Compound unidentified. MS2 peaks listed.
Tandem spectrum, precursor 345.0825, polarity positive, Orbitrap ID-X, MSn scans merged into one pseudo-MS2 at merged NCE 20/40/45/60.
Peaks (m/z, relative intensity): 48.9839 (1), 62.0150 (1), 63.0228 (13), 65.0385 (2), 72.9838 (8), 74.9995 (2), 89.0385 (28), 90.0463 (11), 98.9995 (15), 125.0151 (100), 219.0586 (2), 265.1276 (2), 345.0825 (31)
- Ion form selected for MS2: [M+H]+
- Which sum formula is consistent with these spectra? C18H17ClN2OS
- Identify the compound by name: 3-(4-chlorobenzyl)-7-methyl-5,6,7,8-tetrahydro[1]benzothieno[2,3-d]pyrimidin-4(3H)-one
- SMILES: c1cc(Cn2cnc3sc4c(c3c2=O)CCC(C)C4)ccc1Cl
